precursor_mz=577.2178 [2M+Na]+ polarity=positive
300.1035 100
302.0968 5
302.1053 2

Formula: C15H19NO2S
Fragments: 300.1035 C15H19NNaO2S+
Instrument: Bruker timsTOF Pro 2
Collision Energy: 20 eV
Ccs: 245.5
